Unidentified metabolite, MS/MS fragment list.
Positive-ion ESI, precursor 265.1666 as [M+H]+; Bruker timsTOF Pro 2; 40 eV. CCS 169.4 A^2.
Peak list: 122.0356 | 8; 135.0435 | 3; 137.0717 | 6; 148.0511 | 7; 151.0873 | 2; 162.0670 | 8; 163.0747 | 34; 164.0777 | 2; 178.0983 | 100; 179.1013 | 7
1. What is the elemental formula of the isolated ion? C13H21N4O2+
2. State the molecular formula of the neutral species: C13H20N4O2
3. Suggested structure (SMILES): CC(C)(C)c1ncc(NC(=O)N2CCOCC2)cn1
